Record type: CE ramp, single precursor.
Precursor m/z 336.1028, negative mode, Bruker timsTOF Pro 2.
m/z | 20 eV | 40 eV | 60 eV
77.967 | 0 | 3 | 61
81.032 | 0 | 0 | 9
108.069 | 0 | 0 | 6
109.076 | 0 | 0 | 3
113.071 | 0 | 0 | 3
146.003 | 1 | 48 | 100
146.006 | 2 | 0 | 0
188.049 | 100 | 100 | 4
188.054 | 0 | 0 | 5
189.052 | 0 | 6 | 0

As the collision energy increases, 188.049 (C6H10N3O2S-) gives way to 146.003 (C3H4N3O2S-) as the dominant ion.
Ion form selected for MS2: [M-H]-
Formula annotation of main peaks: 188.049 C6H10N3O2S-; 146.003 C3H4N3O2S-; 77.967 NO2S-
Which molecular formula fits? C15H19N3O4S
SMILES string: S(=O)(=O)(NCc1ccc(CC(=O)O)cc1)c1cn(C(C)C)cn1
Give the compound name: 2-(4-{[1-(propan-2-yl)-1H-imidazole-4-sulfonamido]methyl}phenyl)acetic acid
